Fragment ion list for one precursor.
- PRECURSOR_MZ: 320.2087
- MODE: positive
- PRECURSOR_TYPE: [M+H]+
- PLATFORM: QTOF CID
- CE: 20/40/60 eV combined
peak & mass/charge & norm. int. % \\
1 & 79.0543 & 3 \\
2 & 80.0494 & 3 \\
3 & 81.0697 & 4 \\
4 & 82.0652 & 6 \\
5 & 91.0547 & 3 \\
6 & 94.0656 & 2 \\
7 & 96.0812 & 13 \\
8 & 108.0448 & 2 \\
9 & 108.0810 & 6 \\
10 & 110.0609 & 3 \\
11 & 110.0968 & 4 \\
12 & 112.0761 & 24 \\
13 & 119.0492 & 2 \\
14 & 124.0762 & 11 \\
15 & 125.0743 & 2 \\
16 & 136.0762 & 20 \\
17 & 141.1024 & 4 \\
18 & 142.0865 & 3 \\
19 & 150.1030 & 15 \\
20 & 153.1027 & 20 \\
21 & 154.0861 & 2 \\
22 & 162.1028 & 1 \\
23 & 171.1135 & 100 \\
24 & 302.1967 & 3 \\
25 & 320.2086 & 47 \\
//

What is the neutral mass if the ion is [M+H]+? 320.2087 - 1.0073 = 319.2014 Da.
Tolerance 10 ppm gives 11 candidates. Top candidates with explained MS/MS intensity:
C13H26FN5O3 -1.7 ppm, 81%
C16H25N5O2 +1.9 ppm, 99%
C14H30N3O3P -3.3 ppm, 81%
C13H29N5O2S -8.7 ppm, 82%
C16H25N5O2 accounts for m/z 302.1967 as C16H24N5O+, something the runner-up C13H29N5O2S cannot do.
Assigned: C16H25N5O2; ppm error +1.9; rings + double bonds 7.
Consistent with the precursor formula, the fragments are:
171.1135 C8H15N2O2+, loss of C8H11N3
153.1027 C8H13N2O+, loss of C8H13N3O
150.1030 C8H12N3+, loss of C8H14N2O2
136.0762 C8H10NO+, loss of C8H16N4O
112.0761 C6H10NO+, loss of C10H16N4O
Rough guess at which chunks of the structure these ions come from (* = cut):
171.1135 *CN1CCCC(O)(CC(N)=O)C1
153.1027 *CN1CCCC(*)(CC(N)=O)C1
150.1030 *c1nnc(C2CC2)n1C1CC1
Assigned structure NC(=O)CC1(O)CCCN(Cc2nnc(C3CC3)n2C2CC2)C1; molecular formula C16H25N5O2.
Because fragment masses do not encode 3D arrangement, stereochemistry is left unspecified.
